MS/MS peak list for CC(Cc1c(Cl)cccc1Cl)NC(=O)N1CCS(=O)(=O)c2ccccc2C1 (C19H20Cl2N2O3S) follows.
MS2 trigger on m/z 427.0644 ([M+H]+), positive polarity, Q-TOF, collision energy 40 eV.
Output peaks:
high (>30%): 198.0590 [C9H12NO2S+]
mid (5-30%): 169.0325 [C8H9O2S+], 158.9774
low (<5%): 91.0545 [C7H7+], 155.0173 [C7H7O2S+]
